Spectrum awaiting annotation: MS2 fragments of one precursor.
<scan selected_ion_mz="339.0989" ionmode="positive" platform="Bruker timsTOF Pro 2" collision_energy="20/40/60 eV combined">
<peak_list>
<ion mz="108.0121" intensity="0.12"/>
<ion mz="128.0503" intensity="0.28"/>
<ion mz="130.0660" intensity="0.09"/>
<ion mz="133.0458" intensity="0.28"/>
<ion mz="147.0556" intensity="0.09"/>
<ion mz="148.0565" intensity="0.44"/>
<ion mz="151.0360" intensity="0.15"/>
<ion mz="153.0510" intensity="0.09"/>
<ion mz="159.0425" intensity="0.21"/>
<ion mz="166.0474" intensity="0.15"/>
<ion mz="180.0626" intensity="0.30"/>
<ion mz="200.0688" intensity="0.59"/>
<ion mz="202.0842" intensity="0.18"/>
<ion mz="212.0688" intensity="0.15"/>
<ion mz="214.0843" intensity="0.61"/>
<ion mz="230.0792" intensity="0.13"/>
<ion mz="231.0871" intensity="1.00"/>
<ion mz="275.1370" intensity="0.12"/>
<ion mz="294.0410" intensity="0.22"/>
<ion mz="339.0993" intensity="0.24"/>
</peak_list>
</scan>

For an [M+H]+ ion, the uncharged species has mass 339.0989 - 1.0073 = 338.0916 Da.
95 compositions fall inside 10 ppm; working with C13H17F3N2O3S (+1.3 ppm; RDBE 5).
Breaking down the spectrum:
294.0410 C11H11F3NO3S+, loss of dimethylamine or ethylamine (C2H7N)
214.0843 C11H11F3N+, loss of C2H7NO3S
202.0842 C10H11F3N+, loss of C3H7NO3S
200.0688 C10H9F3N+, loss of C3H9NO3S
159.0425 C8H6F3+, loss of C5H12N2O3S
ID: CN(C)S(=O)(=O)N1CCOC(c2ccccc2C(F)(F)F)C1  FORMULA: C13H17F3N2O3S
